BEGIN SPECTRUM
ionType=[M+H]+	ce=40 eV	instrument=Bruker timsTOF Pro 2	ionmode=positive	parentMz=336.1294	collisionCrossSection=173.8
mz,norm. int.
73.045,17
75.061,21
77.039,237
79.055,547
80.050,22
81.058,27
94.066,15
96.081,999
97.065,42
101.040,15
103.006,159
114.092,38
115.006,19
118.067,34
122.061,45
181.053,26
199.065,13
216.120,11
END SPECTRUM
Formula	C14H20ClF2N3O2
Smiles	CCC(F)(F)CC(=O)NC1CC(Cn2cc(Cl)cn2)CC1O
Name	rac-N-[(1R,2R)-4-[(4-chloro-1H-pyrazol-1-yl)methyl]-2-hydroxycyclopentyl]-3,3-difluoropentanamide
